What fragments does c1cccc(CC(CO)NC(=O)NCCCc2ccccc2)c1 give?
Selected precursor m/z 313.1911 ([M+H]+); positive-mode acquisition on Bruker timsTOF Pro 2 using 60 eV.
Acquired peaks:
small peaks: [65.0388]
mid-size peaks: [105.0703 115.0546 117.0703]
big peaks: [91.0547]
